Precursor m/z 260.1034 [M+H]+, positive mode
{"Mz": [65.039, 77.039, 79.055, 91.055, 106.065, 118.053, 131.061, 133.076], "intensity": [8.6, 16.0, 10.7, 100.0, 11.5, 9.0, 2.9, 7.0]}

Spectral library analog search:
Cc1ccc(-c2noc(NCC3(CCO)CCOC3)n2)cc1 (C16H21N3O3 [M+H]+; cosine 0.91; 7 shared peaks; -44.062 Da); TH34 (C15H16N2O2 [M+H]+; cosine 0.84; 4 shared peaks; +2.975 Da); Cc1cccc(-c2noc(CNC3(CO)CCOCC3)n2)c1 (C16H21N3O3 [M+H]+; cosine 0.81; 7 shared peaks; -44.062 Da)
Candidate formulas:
C13H13N3O3 (+1.7 ppm), C7H19Cl2N5O (-2.1 ppm), C8H13F4N3O2 (+6.7 ppm); 21 CHNOPSFCl formulas within 10 ppm
State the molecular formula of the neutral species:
C13H13N3O3
Diagnostic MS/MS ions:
77.039 = phenyl
Which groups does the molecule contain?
carbamate, benzene ring
Any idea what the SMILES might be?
Cc1ccc(-c2noc(C3CCOC(=O)N3)n2)cc1
Substance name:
4-[3-(4-methylphenyl)-1,2,4-oxadiazol-5-yl]-1,3-oxazinan-2-one
Instrument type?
Bruker timsTOF Pro 2
Energy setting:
60 eV
CCS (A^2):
229.8
